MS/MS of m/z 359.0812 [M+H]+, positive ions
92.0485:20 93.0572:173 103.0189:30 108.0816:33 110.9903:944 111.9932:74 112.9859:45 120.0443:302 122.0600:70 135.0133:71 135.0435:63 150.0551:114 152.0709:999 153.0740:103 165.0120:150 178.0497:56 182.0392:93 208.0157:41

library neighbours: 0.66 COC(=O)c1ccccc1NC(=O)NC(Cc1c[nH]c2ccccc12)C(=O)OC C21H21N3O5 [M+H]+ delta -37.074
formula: C16H14N4O4S
fragments: 152.0709 C8H10NO2+; 120.0443 C7H6NO+; 93.0572 C6H7N+
groups: ester, methoxy, urea, benzene ring, thiophene
smiles: COC(=O)c1ccc(NC(=O)NCc2noc(-c3cccs3)n2)cc1
instrument: Bruker timsTOF Pro 2
collision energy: 40 eV
ccs: 188.6
